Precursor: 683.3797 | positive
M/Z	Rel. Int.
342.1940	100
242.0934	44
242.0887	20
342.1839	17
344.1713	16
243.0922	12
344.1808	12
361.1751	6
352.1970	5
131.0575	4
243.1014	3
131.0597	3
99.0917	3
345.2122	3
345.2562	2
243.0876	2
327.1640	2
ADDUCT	[2M+H]+
FORMULA	C18H23N5O2
FRAGMENTS	342.1940 C18H24N5O2+; 242.0934 C13H12N3O2+; 131.0597 C8H7N2+
RDBE	10
GROUPS	amide; tertiary amine; benzene ring; piperazine; pyrazole
SMILES	CN1CCN(C(=O)c2ccc(CNC(=O)c3cnn(C)c3)cc2)CC1
INSTRUMENT	Bruker timsTOF Pro 2
COLLISION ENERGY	stepped 20/40/60 eV
CCS	261.4
